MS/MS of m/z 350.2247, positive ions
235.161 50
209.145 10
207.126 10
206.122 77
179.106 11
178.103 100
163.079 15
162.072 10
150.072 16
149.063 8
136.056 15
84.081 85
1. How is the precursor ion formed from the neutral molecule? [M+H]+
2. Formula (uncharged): C19H28FN3O2
3. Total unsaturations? 7
4. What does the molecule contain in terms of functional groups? amide, tertiary amine, aniline nitrogen, benzene ring, piperazine, aryl fluoride
5. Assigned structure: CCN1CCN(c2ccc(F)cc2C(C)NC(=O)C2CCCO2)CC1
6. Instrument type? Bruker timsTOF Pro 2
7. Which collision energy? 40 eV
8. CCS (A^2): 182.0
